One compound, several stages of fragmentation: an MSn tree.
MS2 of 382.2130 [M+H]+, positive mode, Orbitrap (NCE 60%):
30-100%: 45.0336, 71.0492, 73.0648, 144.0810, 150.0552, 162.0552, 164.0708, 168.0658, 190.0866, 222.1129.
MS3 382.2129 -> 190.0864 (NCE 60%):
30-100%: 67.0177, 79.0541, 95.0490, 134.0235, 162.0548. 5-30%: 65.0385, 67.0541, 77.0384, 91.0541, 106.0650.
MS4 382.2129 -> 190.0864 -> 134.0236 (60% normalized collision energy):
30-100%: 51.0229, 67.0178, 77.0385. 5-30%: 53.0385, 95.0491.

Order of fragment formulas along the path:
C22H28N3O3+ -(C11H16N2O)-> C11H12NO2+ -(C4H8)-> C7H4NO2+
Q: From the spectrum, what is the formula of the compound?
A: C22H27N3O3
Q: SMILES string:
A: c1(C)cc(C)n(CCCOC)c(=O)c1C(=O)NCCc1c[nH]c2ccccc12
